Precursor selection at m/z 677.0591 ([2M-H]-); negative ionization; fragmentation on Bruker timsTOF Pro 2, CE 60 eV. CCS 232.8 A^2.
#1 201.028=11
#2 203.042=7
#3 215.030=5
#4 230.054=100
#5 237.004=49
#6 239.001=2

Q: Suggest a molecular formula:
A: C13H8ClF2N5O2
